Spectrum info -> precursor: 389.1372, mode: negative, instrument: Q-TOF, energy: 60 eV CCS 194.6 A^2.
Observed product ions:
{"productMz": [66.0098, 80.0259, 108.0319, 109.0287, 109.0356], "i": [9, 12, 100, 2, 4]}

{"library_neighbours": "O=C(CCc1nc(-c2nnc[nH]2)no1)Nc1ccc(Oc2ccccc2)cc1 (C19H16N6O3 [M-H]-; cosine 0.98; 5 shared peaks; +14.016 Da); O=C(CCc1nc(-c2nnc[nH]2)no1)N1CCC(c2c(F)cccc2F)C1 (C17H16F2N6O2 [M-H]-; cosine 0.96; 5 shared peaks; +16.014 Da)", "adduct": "[M-H]-", "neutral_mass": "390.1440", "candidate_formulas": "C20H18N6O3 (+1.1 ppm), C22H24F2O2S (-5.2 ppm), C17H27ClF4OS (+9.6 ppm); 136 CHNOPSFCl formulas within 10 ppm", "formula": "C20H18N6O3", "fragments": "108.0319 C3H2N5-; 66.0098 C2N3-", "rdbe": "15", "smiles": "Cc1cccc(Oc2cccc(NC(=O)CCc3nc(-c4nnc[nH]4)no3)c2)c1"}
